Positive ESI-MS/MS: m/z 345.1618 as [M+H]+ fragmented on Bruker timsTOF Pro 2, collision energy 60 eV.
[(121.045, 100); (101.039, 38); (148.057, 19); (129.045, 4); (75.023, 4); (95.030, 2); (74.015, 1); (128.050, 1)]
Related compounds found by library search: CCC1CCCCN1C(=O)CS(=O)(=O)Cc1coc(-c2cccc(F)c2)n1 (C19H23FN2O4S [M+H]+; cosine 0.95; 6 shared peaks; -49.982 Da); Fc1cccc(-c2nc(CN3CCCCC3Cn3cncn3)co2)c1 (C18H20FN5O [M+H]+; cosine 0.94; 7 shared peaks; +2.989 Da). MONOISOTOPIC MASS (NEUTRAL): 344.1536. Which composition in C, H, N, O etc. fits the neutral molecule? C19H21FN2O3. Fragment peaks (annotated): 148.057 C9H7FN+; 75.023 C6H3+. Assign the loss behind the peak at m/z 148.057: C10H15NO3. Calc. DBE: 10. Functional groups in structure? carboxylic acid; tertiary amine; benzene ring; pyrrolidine; aryl fluoride. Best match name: 1-{[2-(3-fluorophenyl)-1,3-oxazol-4-yl]methyl}-octahydro-1H-indole-2-carboxylic acid. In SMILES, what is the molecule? O=C(O)C1CC2CCCCC2N1Cc1coc(-c2cccc(F)c2)n1.
